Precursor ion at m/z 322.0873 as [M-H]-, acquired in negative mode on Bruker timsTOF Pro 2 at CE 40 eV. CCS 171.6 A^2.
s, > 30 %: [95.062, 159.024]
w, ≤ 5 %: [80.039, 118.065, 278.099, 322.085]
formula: C14H17N3O4S
groups: carboxylic acid; aniline nitrogen; sulfonamide; benzene ring; imidazole
smiles: c1nc(C)n(C)c1S(=O)(=O)Nc1cc(C(=O)O)ccc1CC
name: 3-(1,2-dimethyl-1H-imidazole-5-sulfonamido)-4-ethylbenzoic acid
